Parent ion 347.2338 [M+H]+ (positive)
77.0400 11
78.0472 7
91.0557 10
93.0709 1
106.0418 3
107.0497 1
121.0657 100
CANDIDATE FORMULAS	C20H30N2O3 (+2.5 ppm), C10H28F2N8O3 (+3.7 ppm), C20H30F4 (-5.3 ppm), C17H32ClFN4 (-9.9 ppm); 20 CHNOPSFCl formulas within 10 ppm
FORMULA	C20H30N2O3
FRAGMENTS	121.0657 C8H9O+; 106.0418 C7H6O+; 91.0557 C7H7+; 78.0472 C6H6+; 77.0400 C6H5+
GROUPS	amide, methoxy, tertiary amine, benzene ring
NAME	1-[(4-methoxyphenyl)methyl]-4-(2-methyloxane-4-carbonyl)-1,4-diazepane
SMILES	COc1ccc(CN2CCCN(C(=O)C3CCOC(C)C3)CC2)cc1
INSTRUMENT	Bruker timsTOF Pro 2
COLLISION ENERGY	60 eV
CCS	185.9
